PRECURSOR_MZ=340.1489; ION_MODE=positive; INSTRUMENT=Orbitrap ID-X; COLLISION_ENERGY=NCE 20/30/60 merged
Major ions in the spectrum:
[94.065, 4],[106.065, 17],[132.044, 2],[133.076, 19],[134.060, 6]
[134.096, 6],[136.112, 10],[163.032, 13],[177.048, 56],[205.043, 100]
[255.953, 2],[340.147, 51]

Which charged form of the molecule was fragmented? [M+NH4]+. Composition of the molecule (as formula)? C14H13F3N6. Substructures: aniline nitrogen; pyridine; trifluoromethyl. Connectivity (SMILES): CN(CCc1ccncc1)c1ccc2nnc(C(F)(F)F)n2n1.
